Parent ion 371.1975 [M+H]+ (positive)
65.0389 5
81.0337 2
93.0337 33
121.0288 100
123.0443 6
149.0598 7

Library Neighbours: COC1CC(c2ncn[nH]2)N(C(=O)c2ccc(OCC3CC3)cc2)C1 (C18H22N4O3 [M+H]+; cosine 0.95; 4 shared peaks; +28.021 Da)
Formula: C21H26N2O4
Fragments: 149.0598 C9H9O2+; 123.0443 C7H7O2+; 121.0288 C7H5O2+; 93.0337 C6H5O+; 65.0389 C5H5+
Smiles: CCOc1ccc(C(=O)N2CCC(NC(=O)c3cc(C)oc3C)CC2)cc1
Instrument: Bruker timsTOF Pro 2
Collision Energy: 60 eV
Ccs: 199.3
